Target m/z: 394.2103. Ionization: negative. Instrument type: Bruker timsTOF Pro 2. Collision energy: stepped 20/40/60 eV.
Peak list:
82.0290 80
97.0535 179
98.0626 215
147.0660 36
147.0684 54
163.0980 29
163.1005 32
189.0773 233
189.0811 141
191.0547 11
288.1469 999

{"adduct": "[M+HCOO]-", "neutral_mass": "349.2114", "formula": "C17H27N5O3", "rdbe": "7", "groups": "ester, amide", "smiles": "CC1=C(C(=O)NC(C)CCC(=O)OC(C)C)C(C)n2ncnc2N1C", "name": "propan-2-yl 4-({4,5,7-trimethyl-4H,7H-[1,2,4]triazolo[1,5-a]pyrimidin-6-yl}formamido)pentanoate"}
